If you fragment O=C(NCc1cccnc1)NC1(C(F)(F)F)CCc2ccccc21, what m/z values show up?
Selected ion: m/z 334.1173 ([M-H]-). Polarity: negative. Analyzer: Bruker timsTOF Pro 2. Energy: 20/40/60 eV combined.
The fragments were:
tall (above 30% of base peak) | 130.066 [C9H8N-] 133.040 [C7H5N2O-] 264.114 [C16H14N3O-] 334.117 [C17H15F3N3O-]
medium (5-30%) | 68.996 [CF3-] 105.046 [C6H5N2-]
short (below 5%) | 78.035 [C5H4N-] 128.050 [C9H6N-] 150.066 [C7H8N3O-]
